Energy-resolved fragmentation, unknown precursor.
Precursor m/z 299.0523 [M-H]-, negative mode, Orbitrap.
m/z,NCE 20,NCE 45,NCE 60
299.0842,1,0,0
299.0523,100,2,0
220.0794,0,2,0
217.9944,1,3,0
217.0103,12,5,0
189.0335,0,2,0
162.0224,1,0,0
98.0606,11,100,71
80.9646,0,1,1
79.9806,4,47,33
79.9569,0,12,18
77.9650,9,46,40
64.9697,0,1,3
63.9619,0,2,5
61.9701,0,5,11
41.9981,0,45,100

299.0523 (C12H15N2O3S2-) dominates at low energy and 41.9981 (CNO-) at high energy.
- Annotated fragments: 217.0103 C7H9N2O2S2-, 98.0606 C5H8NO-, 79.9806 H2NO2S-, 79.9569 O3S-, 77.9650 NO2S-, 61.9701 NOS-, 41.9981 CNO-
- Empirical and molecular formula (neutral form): C12H16N2O3S2
- Enter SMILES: O=C(CC1CC1)NS(=O)(=O)N1CCc2sccc2C1
